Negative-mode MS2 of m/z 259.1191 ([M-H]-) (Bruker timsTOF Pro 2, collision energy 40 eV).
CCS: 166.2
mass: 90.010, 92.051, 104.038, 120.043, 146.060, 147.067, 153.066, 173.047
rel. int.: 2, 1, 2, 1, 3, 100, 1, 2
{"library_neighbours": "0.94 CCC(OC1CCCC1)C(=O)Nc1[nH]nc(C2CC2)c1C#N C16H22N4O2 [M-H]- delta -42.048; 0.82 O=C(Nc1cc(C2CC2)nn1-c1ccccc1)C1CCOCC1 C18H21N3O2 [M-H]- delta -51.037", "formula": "C13H16N4O2", "precursor_ion": "C13H15N4O2-", "groups": "amide; nitrile; pyrazole", "smiles": "C1CC1c1n[nH]c(NC(=O)COCC2CC2)c1C#N"}
